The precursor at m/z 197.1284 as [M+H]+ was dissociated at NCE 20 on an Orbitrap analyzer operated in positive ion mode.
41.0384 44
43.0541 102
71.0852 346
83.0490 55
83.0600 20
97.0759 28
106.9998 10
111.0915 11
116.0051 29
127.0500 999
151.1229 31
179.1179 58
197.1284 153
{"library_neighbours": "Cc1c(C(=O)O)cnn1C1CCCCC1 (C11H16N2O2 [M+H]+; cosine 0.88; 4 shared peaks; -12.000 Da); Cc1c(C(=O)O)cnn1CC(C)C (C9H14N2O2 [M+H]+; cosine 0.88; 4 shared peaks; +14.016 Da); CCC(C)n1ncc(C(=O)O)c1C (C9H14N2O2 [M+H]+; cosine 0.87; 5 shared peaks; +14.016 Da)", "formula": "C10H16N2O2", "smiles": "Cc1c(C(=O)O)cnn1C(C)C(C)C"}
